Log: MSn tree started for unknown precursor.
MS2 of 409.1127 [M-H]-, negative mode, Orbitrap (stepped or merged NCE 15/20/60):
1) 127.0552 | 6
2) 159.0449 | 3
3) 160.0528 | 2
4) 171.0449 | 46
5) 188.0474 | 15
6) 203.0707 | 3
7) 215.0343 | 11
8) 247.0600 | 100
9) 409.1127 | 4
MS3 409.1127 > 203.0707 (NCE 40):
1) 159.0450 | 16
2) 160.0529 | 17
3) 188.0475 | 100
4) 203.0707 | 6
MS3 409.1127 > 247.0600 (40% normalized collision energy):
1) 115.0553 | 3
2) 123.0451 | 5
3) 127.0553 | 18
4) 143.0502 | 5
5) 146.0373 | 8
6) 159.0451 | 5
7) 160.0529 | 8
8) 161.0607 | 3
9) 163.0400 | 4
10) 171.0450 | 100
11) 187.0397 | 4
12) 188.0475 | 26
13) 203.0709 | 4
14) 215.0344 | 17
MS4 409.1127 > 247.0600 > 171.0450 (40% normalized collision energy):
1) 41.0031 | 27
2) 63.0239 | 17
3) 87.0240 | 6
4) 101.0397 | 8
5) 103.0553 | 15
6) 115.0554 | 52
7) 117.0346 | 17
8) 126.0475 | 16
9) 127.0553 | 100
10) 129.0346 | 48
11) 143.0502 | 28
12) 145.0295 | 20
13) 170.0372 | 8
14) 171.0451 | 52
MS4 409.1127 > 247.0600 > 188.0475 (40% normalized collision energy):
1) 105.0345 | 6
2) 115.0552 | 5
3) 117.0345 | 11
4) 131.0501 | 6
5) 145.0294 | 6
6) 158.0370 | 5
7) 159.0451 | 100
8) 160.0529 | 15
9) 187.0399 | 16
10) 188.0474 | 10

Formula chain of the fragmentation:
C19H21O10- -(C7H10O7)-> C12H11O3-
C19H21O10- -(C6H10O5)-> C13H11O5- -(C2H4O3)-> C11H7O2-
C19H21O10- -(C6H10O5)-> C13H11O5- -(C2H3O2)-> C11H8O3-
Formula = C19H22O10
Class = Organic oxygen compounds > Organooxygen compounds > Carbohydrates and carbohydrate conjugates
Np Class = Polyketides > Cyclic polyketides
Smiles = COc1cc(-c2c(C)cc(O)cc2OC2OC(CO)C(O)C(O)C2O)oc(=O)c1
Name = Aloenin
